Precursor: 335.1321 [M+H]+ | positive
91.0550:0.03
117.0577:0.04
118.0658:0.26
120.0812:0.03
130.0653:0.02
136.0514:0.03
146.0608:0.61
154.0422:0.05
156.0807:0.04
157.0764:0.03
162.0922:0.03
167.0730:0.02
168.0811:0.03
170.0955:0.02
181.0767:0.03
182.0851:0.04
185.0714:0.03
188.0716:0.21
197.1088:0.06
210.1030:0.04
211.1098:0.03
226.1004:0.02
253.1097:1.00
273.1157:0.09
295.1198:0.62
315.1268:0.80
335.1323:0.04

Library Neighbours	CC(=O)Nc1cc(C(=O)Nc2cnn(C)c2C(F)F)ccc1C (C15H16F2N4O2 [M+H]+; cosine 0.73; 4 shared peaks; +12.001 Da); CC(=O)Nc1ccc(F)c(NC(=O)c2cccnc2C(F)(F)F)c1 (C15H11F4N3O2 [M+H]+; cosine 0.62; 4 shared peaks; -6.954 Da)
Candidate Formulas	C16H16F2N4O2 (+2.1 ppm), C10H18N6O7 (+3.4 ppm), C13H20ClF5N2 (+3.9 ppm), C16H25ClFO2P (-4.9 ppm), C15H26O4S2 (-7.3 ppm); 67 CHNOPSFCl formulas within 10 ppm
Formula	C16H16F2N4O2
Fragments	315.1268 C16H16FN4O2+; 295.1198 C16H15N4O2+; 210.1030 C13H12N3+; 188.0716 C11H10NO2+; 120.0812 C8H10N+
Groups	amide; benzene ring; pyrazole
Smiles	CC(=O)N1CCc2cc(C(=O)Nc3c(C(F)F)n[nH]c3C)ccc21
Instrument	Bruker timsTOF Pro 2
Collision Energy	20/40/60 eV combined
Ccs	268.4
